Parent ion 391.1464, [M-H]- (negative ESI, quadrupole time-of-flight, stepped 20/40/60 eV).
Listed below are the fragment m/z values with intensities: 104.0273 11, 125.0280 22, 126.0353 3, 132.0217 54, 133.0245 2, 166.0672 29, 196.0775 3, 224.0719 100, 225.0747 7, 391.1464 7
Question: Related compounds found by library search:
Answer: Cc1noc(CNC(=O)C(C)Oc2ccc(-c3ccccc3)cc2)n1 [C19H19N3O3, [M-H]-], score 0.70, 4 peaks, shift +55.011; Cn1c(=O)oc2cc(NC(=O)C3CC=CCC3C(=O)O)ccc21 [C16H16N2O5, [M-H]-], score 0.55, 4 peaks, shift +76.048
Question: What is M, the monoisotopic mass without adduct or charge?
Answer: 392.1536
Question: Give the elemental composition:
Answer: C23H21FN2O3
Question: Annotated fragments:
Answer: 224.0719 C14H10NO2-, 166.0672 C9H9FNO-, 132.0217 C8H4O2-
Question: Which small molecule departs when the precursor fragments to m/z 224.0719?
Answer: C9H10FNO
Question: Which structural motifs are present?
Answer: amide; benzene ring; pyridine; aryl fluoride
Question: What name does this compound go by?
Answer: 1-(7-fluoro-2-methyl-3,4-dihydro-2H-1,4-benzoxazin-4-yl)-2-{3-[(pyridin-3-yl)methoxy]phenyl}ethan-1-one
Question: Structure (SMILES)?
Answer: CC1CN(C(=O)Cc2cccc(OCc3cccnc3)c2)c2ccc(F)cc2O1
